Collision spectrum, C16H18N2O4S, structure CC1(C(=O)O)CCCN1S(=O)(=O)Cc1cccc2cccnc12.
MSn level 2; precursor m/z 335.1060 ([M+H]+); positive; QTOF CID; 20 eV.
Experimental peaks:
m/z  rel_int  ion
142.066  54  C10H8N+
206.028  100  C10H8NO2S+
208.024  5
CCS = 169.2
